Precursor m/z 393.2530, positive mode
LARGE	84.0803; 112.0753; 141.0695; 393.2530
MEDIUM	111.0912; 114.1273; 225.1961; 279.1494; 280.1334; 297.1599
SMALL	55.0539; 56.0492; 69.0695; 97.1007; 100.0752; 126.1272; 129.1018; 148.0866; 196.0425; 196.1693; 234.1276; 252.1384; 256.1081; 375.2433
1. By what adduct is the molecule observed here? [M+H]+
2. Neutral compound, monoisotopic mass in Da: 392.2464
3. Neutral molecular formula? C25H32N2O2
4. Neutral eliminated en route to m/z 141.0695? C14H24N2O2
5. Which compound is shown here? N-CYCLOHEPTYL-1-[2-(NAPHTHALEN-1-YL)ACETYL]PIPERIDINE-3-CARBOXAMIDE
6. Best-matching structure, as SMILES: O=C(NC1CCCCCC1)C1CCCN(C(=O)Cc2cccc3ccccc23)C1
7. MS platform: Orbitrap ID-X
8. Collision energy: NCE 20/45/60 merged
